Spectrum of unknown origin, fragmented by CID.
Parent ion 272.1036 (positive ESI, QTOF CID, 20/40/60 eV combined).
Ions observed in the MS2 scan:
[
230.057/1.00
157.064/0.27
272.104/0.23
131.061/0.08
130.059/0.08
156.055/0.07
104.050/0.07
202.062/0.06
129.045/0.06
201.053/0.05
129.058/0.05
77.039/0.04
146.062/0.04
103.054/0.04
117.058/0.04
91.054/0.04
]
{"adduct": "[M+H]+", "neutral_mass": "271.0957", "neutral_losses": "C3H6 (propene) to 230.057", "formula": "C14H13N3O3", "groups": "carboxylic acid; pyridine; furan; pyrazole", "smiles": "CC(C)n1ncc2c(C(=O)O)cc(-c3ccco3)nc21"}
